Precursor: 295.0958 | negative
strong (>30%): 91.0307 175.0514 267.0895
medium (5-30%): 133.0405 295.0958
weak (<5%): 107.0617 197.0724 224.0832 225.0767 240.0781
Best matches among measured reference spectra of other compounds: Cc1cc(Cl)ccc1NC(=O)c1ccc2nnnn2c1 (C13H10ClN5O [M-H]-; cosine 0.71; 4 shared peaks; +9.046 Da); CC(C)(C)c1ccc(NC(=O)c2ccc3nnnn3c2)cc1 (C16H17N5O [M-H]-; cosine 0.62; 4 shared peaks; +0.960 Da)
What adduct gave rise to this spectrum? [M-H]-
Neutral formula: C14H12N6O2
Main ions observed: 175.0514 C9H7N2O2-, 133.0405 C7H5N2O-, 107.0617 C6H7N2-
Groups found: amide, benzene ring, pyridine
Structure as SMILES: CC(=O)Nc1cccc(NC(=O)c2ccc3nnnn3c2)c1
What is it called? N-(3-acetamidophenyl)-[1,2,3,4]tetrazolo[1,5-a]pyridine-6-carboxamide
Which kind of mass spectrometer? Bruker timsTOF Pro 2
Which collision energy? stepped 20/40/60 eV
Collision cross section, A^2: 170.2
